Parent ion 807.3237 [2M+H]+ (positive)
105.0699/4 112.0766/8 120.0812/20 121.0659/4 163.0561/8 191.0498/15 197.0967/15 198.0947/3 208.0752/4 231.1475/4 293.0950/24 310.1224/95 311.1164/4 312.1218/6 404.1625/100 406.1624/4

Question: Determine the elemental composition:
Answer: C20H25N3O4S
Question: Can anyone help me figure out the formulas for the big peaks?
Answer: 231.1475 C14H19N2O+; 208.0752 C6H14N3O3S+; 197.0967 C14H13O+; 121.0659 C8H9O+; 120.0812 C8H10N+; 112.0766 C6H10NO+; 105.0699 C8H9+
Question: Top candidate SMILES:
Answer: NS(=O)(=O)N1CCC(C(=O)NCc2ccccc2COc2ccccc2)CC1
Question: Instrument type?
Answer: Bruker timsTOF Pro 2
Question: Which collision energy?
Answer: stepped 20/40/60 eV
Question: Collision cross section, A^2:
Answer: 282.0
